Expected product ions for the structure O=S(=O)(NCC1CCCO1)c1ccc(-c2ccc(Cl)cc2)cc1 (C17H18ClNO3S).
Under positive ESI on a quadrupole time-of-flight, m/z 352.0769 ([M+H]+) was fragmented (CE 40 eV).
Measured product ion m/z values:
84.0808|12%
85.0649|6%
152.0628|100%
187.0316|28%
203.0263|13%
215.0375|13%
CCS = 184.3
